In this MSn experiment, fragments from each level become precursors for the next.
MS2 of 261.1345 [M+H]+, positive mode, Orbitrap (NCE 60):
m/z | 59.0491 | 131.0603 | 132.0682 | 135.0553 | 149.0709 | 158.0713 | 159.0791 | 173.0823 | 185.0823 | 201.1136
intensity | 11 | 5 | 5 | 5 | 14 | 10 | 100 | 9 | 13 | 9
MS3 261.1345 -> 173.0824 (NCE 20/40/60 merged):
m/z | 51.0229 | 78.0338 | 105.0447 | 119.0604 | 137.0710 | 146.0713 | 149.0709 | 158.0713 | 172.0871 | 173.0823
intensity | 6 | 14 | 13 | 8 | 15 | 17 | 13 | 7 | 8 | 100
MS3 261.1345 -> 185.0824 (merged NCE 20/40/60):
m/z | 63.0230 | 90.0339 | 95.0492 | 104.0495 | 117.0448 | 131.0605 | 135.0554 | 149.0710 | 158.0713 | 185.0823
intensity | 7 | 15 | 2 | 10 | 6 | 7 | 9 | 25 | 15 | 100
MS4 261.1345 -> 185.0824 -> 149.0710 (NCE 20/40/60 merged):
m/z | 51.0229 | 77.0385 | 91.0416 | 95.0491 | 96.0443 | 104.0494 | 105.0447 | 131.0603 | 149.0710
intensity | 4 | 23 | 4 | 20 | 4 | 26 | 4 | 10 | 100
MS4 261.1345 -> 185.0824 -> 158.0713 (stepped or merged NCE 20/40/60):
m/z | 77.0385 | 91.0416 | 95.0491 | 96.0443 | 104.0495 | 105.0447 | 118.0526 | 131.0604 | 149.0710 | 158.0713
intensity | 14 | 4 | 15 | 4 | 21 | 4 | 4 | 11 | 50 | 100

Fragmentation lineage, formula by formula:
C13H17N4O2+ -(C4H8O2)-> C9H9N4+
C13H17N4O2+ -(C3H8O2)-> C10H9N4+ -(CHN)-> C9H8N3+
Formula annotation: C13H16N4O2
Proposed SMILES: c1c(CNC(=O)C(C)OC)ccnc1-n1ccnc1
